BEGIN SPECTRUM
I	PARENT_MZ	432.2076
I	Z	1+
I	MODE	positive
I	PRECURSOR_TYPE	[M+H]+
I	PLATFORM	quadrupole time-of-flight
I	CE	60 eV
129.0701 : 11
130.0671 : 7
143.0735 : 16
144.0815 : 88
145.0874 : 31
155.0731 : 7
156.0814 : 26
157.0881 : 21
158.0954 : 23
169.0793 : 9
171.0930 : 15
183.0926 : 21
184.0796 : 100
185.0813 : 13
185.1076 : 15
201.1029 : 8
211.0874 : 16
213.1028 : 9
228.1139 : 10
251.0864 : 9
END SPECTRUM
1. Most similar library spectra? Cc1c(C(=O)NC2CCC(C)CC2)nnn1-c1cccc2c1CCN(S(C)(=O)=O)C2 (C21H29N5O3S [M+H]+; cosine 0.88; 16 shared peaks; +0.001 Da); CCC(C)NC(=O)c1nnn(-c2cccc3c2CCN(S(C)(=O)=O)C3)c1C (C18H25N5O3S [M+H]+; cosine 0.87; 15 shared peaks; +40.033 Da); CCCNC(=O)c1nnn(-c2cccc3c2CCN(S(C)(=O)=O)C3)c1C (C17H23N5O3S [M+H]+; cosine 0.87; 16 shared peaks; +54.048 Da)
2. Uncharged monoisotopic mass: 431.1991
3. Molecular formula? C21H29N5O3S
4. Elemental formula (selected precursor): C21H30N5O3S+
5. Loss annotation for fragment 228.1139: C8H16N2O2S
6. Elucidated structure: Cc1c(C(=O)NC2CCCCCC2)nnn1-c1cccc2c1CCN(S(C)(=O)=O)C2
